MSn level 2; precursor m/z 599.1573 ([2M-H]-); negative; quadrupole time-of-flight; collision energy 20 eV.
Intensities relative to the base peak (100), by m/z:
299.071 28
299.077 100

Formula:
C12H11F3N4O2
